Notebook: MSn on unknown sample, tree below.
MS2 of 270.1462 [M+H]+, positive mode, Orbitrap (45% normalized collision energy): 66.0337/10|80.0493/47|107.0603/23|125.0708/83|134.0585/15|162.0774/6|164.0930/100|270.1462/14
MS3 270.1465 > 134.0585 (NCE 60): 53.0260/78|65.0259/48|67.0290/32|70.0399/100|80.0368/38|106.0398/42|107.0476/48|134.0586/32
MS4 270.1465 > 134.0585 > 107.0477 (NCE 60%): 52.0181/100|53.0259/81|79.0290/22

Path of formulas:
C13H16N7+ -(C7H10N3)-> C6H6N4+ -(CHN)-> C5H5N3+
Formula	C13H15N7
Smiles	Cc1cnc(Cn2cnc3c(N(C)C)ncnc32)cn1
